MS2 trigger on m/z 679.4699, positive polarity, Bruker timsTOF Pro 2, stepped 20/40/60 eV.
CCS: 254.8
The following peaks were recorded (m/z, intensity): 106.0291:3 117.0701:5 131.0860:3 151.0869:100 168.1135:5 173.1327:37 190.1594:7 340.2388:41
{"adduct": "[2M+H]+", "neutral_mass": "339.2311", "precursor_ion": "C42H59N6O2+", "fragments": "340.2388 C21H30N3O+, 173.1327 C13H17+, 151.0869 C8H11N2O+", "formula": "C21H29N3O", "rdbe": "9", "groups": "amide; secondary amine; benzene ring", "smiles": "CN(C)C(=O)c1ccc(CNC2CC(C)(C)CCc3ccccc32)[nH]1"}
